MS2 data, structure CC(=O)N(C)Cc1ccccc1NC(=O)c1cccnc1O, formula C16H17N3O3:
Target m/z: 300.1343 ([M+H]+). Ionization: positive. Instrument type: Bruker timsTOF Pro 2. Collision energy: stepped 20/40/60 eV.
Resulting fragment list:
227.0823,100 <C13H11N2O2+>; 132.0454,26 <C8H6NO+>; 122.0245,39 <C6H4NO2+>; 108.0453,54 <C6H6NO+>; 106.0658,14 <C7H8N+>; 104.0498,2 <C7H6N+>; 94.0296,15 <C5H4NO+>; 80.0496,13 <C5H6N+>
